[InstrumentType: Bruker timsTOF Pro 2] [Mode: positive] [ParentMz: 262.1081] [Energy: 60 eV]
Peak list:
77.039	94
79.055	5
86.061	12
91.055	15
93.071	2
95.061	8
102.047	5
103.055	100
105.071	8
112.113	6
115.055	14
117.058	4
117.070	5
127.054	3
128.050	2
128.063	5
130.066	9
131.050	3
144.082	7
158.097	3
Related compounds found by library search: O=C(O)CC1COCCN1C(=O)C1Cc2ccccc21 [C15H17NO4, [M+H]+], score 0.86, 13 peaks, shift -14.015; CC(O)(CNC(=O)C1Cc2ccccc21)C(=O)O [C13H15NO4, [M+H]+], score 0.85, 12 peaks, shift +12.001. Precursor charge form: [M+H]+. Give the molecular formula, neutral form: C14H15NO4. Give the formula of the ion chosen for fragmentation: C14H16NO4+. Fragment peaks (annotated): 115.055 C9H7+; 103.055 C8H7+; 91.055 C7H7+; 86.061 C4H8NO+; 77.039 C6H5+. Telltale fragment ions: 91.055 = benzyl/tropylium, 77.039 = phenyl. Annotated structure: O=C(O)C1COCCN1C(=O)C1Cc2ccccc21.
